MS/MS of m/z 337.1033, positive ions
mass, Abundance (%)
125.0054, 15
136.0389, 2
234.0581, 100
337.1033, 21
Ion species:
[M+H]+
Suggest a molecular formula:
C16H20N2O2S2
Proposed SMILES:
Cc1csc(C(=O)NCC(c2ccco2)N2CCSCC2)c1
MS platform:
Orbitrap ID-X
Collision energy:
15% (normalized)
